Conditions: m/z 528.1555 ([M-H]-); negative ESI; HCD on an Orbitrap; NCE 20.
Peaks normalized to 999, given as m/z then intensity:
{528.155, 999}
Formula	C26H29Cl2N5O3
